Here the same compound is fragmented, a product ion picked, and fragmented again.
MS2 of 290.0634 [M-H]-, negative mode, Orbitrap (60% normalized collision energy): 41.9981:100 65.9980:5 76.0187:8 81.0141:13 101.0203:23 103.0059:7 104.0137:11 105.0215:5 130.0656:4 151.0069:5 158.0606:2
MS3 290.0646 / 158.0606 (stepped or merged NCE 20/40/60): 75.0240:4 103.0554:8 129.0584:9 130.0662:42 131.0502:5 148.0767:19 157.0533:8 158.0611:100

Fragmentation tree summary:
C12H11F3NO4-, minus C2H3F3O3 gives C10H8NO-
Formula: C12H12F3NO4
Smiles: Cc1occ(C(F)(F)F)c1C(=O)NCC1(C(=O)O)CC1
